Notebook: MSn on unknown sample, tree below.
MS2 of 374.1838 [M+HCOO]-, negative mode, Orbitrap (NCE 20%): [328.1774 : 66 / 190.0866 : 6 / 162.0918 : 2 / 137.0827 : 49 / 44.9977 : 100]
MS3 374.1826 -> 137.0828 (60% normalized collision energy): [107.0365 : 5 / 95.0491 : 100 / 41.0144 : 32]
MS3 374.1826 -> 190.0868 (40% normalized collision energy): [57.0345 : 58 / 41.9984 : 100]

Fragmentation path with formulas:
C18H24N5O4- -(C12H15NO4)-> C6H9N4-
C18H24N5O4- -(C7H12N4O2)-> C11H12NO2-
1. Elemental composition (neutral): C17H23N5O2
2. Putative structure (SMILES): Cc1nc2n(n1)CCN(C(=O)NCc1ccc(C(C)(C)O)cc1)C2
